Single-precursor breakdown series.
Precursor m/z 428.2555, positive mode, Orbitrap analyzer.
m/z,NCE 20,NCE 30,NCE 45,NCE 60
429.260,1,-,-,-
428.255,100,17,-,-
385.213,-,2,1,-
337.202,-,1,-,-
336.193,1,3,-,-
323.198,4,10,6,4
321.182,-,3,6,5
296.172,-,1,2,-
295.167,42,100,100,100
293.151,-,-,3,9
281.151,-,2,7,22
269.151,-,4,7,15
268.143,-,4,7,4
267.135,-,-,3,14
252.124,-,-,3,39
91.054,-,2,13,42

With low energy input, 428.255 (C25H30N7+) is the prominent product ion; with high energy input, 295.167 (C16H19N6+) is.
adduct: [M+H]+
fragments: 295.167 C16H19N6+; 281.151 C15H17N6+; 269.151 C14H17N6+; 267.135 C14H15N6+; 252.124 C14H14N5+; 91.054 C7H7+
formula: C25H29N7
smiles: Cc1ccc(Nc2nc(N3CCN(Cc4ccccc4)CC3)nc3c2cnn3C)cc1C
name: 6-(4-benzylpiperazin-1-yl)-N-(3,4-dimethylphenyl)-1-methyl-1H-pyrazolo[3,4-d]pyrimidin-4-amine
